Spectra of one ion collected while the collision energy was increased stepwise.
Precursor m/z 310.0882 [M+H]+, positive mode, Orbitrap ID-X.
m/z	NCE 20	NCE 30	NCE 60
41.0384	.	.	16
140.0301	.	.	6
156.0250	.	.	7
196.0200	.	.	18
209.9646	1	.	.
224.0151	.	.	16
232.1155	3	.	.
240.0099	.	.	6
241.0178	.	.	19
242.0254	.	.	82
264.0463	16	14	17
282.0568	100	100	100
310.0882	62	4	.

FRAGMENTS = 282.0568 C13H10F2NO4+, 264.0463 C13H8F2NO3+, 241.0178 C10H5F2NO4+, 224.0151 C10H4F2NO3+, 196.0200 C9H4F2NO2+, 41.0384 C3H5+
FORMULA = C15H13F2NO4
SMILES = CCOC(=O)c1cn2c3c(c(F)c(F)cc3c1=O)OCC2C
